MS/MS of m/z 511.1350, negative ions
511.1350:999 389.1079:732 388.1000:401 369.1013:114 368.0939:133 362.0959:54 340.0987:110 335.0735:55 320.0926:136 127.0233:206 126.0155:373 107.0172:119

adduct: [M-H]-
neutral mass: 512.1442
formula: C24H22F2N6O3S
fragments: 335.0735 C21H8FN4-, 126.0155 C6H2F2N-, 107.0172 C3H7O2S-
smiles: CCN(C)S(=O)(=O)Nc1ccc(F)c(C(=O)c2c[nH]c3ncc(-c4cnc(C5CC5)nc4)cc23)c1F
instrument: Orbitrap ID-X
collision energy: stepped or merged NCE 20/45/60
